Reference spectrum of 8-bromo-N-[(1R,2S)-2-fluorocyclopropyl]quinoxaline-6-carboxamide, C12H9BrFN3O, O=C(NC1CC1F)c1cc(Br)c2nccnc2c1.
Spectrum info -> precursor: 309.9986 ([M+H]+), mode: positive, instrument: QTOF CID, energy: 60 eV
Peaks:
m=234.9570 i=38
m=207.9635 i=563 <C8H5BrN2+>
m=206.9560 i=414
m=180.9420 i=35
m=179.9446 i=178
m=129.0452 i=999 <C8H5N2+>
m=128.9333 i=28
m=128.0374 i=598 <C8H4N2+>
m=127.0296 i=178 <C8H3N2+>
m=102.0343 i=176
m=101.0260 i=190
m=100.0187 i=282
m=76.0193 i=37
m=75.0239 i=33
m=75.0111 i=22
m=74.0161 i=26
